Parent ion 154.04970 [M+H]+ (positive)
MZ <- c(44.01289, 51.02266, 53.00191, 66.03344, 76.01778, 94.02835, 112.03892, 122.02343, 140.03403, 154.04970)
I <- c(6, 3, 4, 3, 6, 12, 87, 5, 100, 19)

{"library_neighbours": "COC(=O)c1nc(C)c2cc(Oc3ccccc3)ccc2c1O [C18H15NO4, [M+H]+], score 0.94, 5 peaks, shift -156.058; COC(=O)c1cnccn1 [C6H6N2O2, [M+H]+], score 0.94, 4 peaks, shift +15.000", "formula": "C7H7NO3", "precursor_ion": "C7H8NO3+", "fragments": "140.03403 C6H6NO3+, 112.03892 C5H6NO2+, 94.02835 C5H4NO+", "rdbe": "5", "smiles": "n1cc(O)ccc1C(=O)OC", "instrument": "Orbitrap ID-X", "collision_energy": "stepped or merged NCE 15/20/60"}
